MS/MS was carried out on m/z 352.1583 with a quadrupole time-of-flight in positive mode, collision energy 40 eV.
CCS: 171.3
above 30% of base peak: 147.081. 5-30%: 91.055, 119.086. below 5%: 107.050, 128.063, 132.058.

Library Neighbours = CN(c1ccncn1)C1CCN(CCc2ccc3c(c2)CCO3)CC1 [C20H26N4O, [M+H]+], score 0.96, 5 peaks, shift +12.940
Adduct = [M+H]+
Neutral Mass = 351.1504
Formula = C18H25NO4S
Smiles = O=S(=O)(CCc1ccc2c(c1)CCO2)N1CCOCC2(CCC2)C1
